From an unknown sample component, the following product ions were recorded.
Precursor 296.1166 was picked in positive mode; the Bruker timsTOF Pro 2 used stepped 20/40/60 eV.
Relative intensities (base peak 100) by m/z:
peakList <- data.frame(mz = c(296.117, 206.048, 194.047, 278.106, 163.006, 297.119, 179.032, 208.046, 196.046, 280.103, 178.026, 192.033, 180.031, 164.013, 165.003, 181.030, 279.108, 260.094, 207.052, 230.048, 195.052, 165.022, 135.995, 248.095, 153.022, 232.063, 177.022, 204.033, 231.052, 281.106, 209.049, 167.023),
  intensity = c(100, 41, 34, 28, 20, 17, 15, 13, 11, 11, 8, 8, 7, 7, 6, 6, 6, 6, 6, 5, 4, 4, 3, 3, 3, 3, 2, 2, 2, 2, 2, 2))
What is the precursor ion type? [M+H]+. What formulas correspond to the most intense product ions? 278.106 C14H17ClN3O+, 206.048 C10H9ClN3+, 194.047 C9H9ClN3+, 192.033 C9H7ClN3+, 163.006 C8H4ClN2+. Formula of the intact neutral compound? C14H18ClN3O2. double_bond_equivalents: 7. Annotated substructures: alcohol, aniline nitrogen, pyridine, aryl chloride. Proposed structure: CN(CC(C)(CO)CO)c1ccc2cc(Cl)cnc2n1.
